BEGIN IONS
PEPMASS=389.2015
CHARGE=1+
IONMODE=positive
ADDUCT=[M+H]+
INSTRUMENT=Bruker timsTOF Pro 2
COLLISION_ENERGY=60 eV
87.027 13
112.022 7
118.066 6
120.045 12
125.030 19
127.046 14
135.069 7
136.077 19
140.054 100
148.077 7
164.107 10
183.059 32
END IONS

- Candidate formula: C20H28N4O2S
- Tentative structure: c1cccc(N2CCN(C(=O)NCCc3ncc(CC)s3)CC2)c1OCC
